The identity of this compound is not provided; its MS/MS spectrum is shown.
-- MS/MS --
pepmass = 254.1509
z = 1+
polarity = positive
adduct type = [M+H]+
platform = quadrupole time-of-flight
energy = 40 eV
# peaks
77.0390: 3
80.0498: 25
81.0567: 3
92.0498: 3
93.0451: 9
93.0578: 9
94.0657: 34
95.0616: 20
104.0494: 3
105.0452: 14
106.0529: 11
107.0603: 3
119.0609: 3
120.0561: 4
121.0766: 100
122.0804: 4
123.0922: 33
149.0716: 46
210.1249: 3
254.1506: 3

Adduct [M+H]+ -> M = 254.1509 - 1.0073 = 253.1436 Da
Formula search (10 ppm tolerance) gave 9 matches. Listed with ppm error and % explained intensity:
C9H20FN3O4 -0.6 ppm, 6%
C12H19N3O3 +3.9 ppm, 90%
C10H16FN7 -5.9 ppm, 77%
C12H19F4N -6.9 ppm, 0%
C7H20ClN7O +7.3 ppm, 1%
Peak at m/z 210.1249: consistent with C10H16N3O2+ from C12H19N3O3, impossible for C10H16FN7.
We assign C12H19N3O3, which fits the MS/MS peaks best (+3.9 ppm; RDBE = 5).
Can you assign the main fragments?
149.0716 C8H9N2O+, loss of C4H11NO2
123.0922 C7H11N2+, loss of C5H9NO3
121.0766 C7H9N2+, loss of C5H11NO3
120.0561 C6H6N3+, loss of C6H14O3
106.0529 C6H6N2+, loss of C6H14NO3
105.0452 C6H5N2+, loss of C6H15NO3
95.0616 C5H7N2+, loss of C7H13NO3
93.0578 C6H7N+, loss of C6H13N2O3
93.0451 C5H5N2+, loss of C7H15NO3
It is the C12H19N3O3 compound drawn as CC1Cc2c(nn(C)c2C(=O)NCCO)C(C)O1.
